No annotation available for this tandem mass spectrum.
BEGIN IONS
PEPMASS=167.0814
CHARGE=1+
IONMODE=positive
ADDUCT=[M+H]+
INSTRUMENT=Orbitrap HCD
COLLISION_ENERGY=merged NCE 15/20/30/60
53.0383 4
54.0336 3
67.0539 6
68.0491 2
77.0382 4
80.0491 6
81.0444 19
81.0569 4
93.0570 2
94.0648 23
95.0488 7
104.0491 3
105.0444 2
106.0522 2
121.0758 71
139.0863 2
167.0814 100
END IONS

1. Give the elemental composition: C8H10N2O2
2. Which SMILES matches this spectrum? O=C(O)C1CCc2cn[nH]c2C1
